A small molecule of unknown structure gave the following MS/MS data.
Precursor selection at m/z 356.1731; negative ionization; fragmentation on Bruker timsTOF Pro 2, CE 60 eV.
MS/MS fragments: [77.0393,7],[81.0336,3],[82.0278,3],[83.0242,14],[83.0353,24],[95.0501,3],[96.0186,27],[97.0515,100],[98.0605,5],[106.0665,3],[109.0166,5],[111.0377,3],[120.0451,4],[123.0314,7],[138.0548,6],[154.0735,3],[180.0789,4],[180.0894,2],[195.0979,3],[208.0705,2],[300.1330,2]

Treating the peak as [M-H]- leaves a neutral of 356.1731 + 1.0073 = 357.1804 Da.
Mass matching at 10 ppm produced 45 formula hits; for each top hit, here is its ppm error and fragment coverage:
C18H23N5O3 +0.8 ppm, 97%
C15H24FN5O4 -2.4 ppm, 100%
C12H24N9O2P +3.7 ppm, 99%
C16H22F3N5O +7.6 ppm, 100%
No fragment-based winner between C18H23N5O3 and C15H24FN5O4; C18H23N5O3 is assigned (+0.8 ppm, RDBE 10).
Taking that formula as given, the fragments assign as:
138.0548 C7H8NO2-, loss of C11H14N4O
123.0314 C4H3N4O-, loss of C14H19NO2
97.0515 C3H5N4-, loss of C15H17NO3
96.0186 C3H2N3O-, loss of C15H20N2O2
83.0353 C2H3N4-, loss of C16H19NO3
83.0242 C3H3N2O-, loss of C15H19N3O2
77.0393 C6H5-, loss of C12H17N5O3
Cleaved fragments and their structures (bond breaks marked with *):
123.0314 *C(=O)Nc1nncn1C
97.0515 *Nc1nncn1C
83.0353 *Nc1nncn1*
77.0393 *c1ccccc1
Note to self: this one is c1(NC(=O)CN2CCCCC(OCc3ccccc3)C2=O)nncn1C, C18H23N5O3.
Stereochemistry: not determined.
